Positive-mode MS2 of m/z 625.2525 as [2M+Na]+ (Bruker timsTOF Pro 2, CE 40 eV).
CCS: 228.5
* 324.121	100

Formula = C17H19NO4
